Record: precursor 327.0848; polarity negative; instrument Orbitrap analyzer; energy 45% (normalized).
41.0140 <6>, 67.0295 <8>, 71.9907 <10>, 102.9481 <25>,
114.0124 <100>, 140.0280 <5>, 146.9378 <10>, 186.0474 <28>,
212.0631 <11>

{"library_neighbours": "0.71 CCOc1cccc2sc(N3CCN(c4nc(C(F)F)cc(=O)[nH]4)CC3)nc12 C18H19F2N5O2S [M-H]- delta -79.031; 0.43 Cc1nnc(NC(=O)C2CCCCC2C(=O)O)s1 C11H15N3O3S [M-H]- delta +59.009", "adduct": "[M-H]-", "neutral_mass": "328.0918", "formula": "C12H14F2N6OS", "smiles": "Cc1nsc(N2CCN(c3nc(C(F)F)cc(=O)[nH]3)CC2)n1"}
